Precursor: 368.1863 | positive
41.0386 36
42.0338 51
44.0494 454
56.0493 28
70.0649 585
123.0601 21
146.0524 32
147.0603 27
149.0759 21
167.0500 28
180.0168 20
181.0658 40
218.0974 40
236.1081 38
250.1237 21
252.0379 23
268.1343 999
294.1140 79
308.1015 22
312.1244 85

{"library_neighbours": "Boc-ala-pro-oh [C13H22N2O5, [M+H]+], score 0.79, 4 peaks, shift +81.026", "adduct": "[M+H]+", "formula": "C19H26FNO5", "fragments": "312.1244 C15H19FNO5+, 294.1140 C15H17FNO4+, 268.1343 C14H19FNO3+, 218.0974 C13H13FNO+, 181.0658 C10H10FO2+, 70.0649 C4H8N+, 44.0494 C2H6N+, 42.0338 C2H4N+", "smiles": "COC(=O)c1cc(C2CCN(C(=O)OC(C)(C)C)CC2CO)ccc1F", "instrument": "Orbitrap ID-X, MSn scans merged into one pseudo-MS2", "collision_energy": "stepped or merged NCE 15/20/40/60"}
